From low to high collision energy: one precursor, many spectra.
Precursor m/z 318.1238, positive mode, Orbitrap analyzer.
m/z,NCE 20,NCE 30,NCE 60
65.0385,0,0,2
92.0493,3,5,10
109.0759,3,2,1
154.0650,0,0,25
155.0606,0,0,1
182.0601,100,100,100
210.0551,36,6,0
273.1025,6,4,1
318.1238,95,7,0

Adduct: [M+H]+
Fragments: 210.0551 C13H8NO2+, 182.0601 C12H8NO+, 154.0650 C11H8N+, 92.0493 C6H6N+
Formula: C19H15N3O2
Smiles: O=C(CN1C(=O)c2cccc3cccc1c23)NCc1cccnc1
